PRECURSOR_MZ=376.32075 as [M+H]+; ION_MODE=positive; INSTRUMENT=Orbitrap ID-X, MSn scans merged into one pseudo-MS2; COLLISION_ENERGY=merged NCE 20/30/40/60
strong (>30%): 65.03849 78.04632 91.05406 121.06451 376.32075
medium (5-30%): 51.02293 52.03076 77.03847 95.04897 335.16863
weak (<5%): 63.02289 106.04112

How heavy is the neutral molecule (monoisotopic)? 375.3137
MolecularFormula: C24H41NO2
Interpret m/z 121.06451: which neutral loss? C16H33NO
To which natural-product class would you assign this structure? Fatty acids / Fatty amides / N-acyl amines
Resolved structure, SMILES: CCCCCCCCCCCCCCCC(=O)NCc1cccc(OC)c1
Any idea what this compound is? N-(3-Methoxybenzyl)palmitamide
What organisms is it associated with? Lepidium meyenii
